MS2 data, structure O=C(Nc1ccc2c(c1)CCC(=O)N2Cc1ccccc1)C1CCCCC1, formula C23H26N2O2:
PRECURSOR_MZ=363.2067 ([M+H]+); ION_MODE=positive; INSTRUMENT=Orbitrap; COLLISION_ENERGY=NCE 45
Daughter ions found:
**WEAK, up to 5%** 257.1649, 363.2061
**MEDIUM, 5 to 30%** 55.0542, 83.0855, 162.0788, 175.0868, 253.1336
**STRONG, over 30%** 91.0542
